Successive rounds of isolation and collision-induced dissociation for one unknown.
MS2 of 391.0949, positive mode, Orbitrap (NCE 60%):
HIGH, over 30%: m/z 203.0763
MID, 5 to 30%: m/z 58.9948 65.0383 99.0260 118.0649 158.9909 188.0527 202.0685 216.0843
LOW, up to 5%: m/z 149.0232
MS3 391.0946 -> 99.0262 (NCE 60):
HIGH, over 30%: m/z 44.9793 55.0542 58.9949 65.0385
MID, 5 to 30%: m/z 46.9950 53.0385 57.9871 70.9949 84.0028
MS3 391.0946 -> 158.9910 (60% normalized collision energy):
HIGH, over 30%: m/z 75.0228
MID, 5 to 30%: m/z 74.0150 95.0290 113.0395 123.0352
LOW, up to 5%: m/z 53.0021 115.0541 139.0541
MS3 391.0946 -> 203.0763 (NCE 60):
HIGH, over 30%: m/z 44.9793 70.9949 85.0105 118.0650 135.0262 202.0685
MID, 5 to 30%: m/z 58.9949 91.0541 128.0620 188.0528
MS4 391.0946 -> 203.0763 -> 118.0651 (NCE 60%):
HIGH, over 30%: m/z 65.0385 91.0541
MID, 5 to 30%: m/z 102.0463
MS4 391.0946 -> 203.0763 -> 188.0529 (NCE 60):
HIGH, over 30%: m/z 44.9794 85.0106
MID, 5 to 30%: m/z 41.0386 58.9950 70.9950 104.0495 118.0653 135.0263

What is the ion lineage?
C19H20FN2O2S2+ -(C14H13FN2O2S)-> C5H7S+
C19H20FN2O2S2+ -(C13H16N2S)-> C6H4FO2S+
C19H20FN2O2S2+ -(C7H7FNO2S)-> C12H13NS+ -(CH3)-> C11H10NS+
What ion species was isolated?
[M+H]+
Predicted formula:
C19H19FN2O2S2
Inferred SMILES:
C(Cc1sc(-c2cccc(C)c2)nc1C)NS(=O)(=O)c1ccccc1F
